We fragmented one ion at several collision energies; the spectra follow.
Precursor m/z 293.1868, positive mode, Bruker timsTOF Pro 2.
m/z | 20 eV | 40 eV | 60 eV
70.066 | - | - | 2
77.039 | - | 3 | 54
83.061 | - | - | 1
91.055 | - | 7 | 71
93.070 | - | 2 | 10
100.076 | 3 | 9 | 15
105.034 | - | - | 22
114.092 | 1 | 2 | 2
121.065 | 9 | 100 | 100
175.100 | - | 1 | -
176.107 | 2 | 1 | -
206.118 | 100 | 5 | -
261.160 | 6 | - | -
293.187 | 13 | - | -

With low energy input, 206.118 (C12H16NO2+) is the prominent product ion; with high energy input, 121.065 (C8H9O+) is.
Which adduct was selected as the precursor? [M+H]+
Peak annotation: 206.118 C12H16NO2+; 121.065 C8H9O+; 105.034 C7H5O+; 100.076 C5H10NO+; 91.055 C7H7+; 77.039 C6H5+
Which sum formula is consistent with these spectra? C16H24N2O3
Structure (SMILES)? COC(C(=O)N(C)CCN1CCOCC1)c1ccccc1
